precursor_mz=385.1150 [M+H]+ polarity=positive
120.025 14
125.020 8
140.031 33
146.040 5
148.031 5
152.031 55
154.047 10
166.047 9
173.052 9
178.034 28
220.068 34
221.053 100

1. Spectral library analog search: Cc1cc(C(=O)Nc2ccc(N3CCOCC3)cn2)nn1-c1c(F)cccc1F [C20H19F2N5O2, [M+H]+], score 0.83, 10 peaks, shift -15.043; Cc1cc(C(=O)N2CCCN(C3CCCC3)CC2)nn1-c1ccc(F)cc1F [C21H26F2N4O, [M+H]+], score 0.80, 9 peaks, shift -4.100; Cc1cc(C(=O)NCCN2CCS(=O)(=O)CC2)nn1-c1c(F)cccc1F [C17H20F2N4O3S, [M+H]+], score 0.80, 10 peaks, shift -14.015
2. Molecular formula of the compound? C16H18F2N4O3S
3. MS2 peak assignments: 221.053 C11H7F2N2O+, 220.068 C11H8F2N3+
4. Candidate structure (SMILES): Cc1cc(C(=O)NCCN2CCCS2(=O)=O)nn1-c1c(F)cccc1F
5. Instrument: Bruker timsTOF Pro 2
6. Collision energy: 60 eV
7. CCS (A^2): 184.1
